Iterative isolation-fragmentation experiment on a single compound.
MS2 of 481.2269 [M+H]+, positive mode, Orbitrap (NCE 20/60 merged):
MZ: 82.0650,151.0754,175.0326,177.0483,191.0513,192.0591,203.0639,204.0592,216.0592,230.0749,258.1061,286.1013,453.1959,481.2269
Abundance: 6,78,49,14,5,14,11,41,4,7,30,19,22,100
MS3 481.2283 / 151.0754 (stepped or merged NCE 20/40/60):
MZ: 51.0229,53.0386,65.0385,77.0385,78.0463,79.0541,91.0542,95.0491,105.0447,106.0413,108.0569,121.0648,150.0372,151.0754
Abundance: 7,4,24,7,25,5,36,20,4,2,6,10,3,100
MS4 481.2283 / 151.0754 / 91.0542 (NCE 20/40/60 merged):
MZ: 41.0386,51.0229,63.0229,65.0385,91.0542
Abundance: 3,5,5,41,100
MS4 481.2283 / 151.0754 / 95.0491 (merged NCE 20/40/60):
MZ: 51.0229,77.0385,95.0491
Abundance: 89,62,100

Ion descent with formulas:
C26H33N4O3S+, minus C17H22N4OS gives C9H11O2+, minus C2H4O2 gives C7H7+
C26H33N4O3S+, minus C17H22N4OS gives C9H11O2+, minus C3H4O gives C6H7O+
formula: C26H32N4O3S
smiles: COc1cc(CNC(=O)C2CCN(c3nc(C4CCC4)nc4csc(C)c34)CC2)cc(OC)c1
name: 1-{2-CYCLOBUTYL-5-METHYLTHIENO[3,4-D]PYRIMIDIN-4-YL}-N-[(3,5-DIMETHOXYPHENYL)METHYL]PIPERIDINE-4-CARBOXAMIDE
